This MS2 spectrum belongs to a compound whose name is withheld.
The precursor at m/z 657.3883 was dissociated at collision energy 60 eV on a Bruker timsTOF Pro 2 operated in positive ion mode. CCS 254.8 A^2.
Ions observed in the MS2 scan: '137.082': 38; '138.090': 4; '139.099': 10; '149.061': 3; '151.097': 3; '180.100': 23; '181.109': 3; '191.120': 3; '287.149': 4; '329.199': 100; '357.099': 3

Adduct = [2M+H]+
Neutral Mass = 328.1899
Precursor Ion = C36H49N8O4+
Fragments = 329.199 C18H25N4O2+, 139.099 C6H11N4+, 137.082 C6H9N4+
Formula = C18H24N4O2
Rdbe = 9
Groups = amide; benzene ring
Smiles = Cc1ccc(C(C)C)cc1OCC(=O)N1CCn2c(C)nnc2C1
